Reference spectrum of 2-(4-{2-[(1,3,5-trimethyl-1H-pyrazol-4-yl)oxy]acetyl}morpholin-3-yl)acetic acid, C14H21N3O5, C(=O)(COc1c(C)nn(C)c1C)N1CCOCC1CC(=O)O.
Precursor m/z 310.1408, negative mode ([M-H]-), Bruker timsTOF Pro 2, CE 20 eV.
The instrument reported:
125.072[12] (C6H9N2O-) | 144.067[66] (C6H10NO3-) | 150.102[3] (C8H12N3-) | 184.062[10] (C8H10NO4-) | 266.151[77] (C13H20N3O3-) | 310.141[100] (C14H20N3O5-)
